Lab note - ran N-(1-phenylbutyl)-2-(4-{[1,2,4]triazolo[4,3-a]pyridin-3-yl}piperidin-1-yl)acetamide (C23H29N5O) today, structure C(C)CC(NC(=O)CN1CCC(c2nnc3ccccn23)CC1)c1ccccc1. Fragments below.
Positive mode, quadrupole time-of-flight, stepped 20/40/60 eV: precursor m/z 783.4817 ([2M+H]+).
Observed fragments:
m/z (Th)     int
392.246      1.00
215.130      0.20
260.151      0.18
96.081       0.03
